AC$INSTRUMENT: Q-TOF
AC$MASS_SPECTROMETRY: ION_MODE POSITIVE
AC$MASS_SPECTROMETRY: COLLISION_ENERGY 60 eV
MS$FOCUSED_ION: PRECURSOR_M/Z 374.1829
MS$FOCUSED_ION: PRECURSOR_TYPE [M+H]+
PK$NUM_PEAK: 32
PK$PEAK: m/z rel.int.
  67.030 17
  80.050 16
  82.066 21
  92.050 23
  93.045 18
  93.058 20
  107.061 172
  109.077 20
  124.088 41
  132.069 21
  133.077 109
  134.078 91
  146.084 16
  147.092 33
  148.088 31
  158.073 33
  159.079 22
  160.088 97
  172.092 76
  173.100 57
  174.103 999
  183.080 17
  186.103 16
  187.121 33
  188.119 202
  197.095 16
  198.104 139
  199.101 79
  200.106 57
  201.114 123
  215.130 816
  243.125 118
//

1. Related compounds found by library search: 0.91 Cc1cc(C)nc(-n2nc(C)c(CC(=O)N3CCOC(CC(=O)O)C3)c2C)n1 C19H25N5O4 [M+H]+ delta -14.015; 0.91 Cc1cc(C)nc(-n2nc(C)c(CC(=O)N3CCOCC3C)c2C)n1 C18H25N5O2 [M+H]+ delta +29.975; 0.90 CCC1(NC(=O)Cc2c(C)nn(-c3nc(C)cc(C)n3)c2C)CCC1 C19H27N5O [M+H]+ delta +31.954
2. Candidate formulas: C18H23N5O4 (+1.7 ppm), C14H27F3N3O3P (+3.8 ppm), C12H25F2N5O6 (-4.5 ppm); 65 CHNOPSFCl formulas within 10 ppm
3. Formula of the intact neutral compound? C18H23N5O4
4. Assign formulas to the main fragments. 215.130 C12H15N4+, 174.103 C10H12N3+, 107.061 C6H7N2+
5. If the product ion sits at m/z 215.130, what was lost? C6H9NO4
6. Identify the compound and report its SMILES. Cc1nn(-c2nc(C)cc(C)n2)c(C)c1CC(=O)N1CCOC(C(=O)O)C1
